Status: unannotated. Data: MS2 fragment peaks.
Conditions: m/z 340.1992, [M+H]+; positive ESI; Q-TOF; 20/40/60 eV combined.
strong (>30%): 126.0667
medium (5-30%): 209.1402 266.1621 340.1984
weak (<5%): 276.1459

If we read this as [M+H]+, the neutral should be 340.1992 - 1.0073 = 339.1919 Da.
Accurate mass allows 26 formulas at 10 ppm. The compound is C15H25N5O4 (+3.7 ppm, 6 rings plus double bonds).
The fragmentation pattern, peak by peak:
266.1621 C12H20N5O2+, loss of C3H6O2 (methyl acetate or propionic acid)
209.1402 C10H17N4O+, loss of C5H9NO3
126.0667 C5H8N3O+, loss of C10H18N2O3
The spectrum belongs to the C15H25N5O4 compound CCOCC(=O)NC1CCCCN(Cc2nn(C)c(=O)n2C)C1=O.
Stereochemical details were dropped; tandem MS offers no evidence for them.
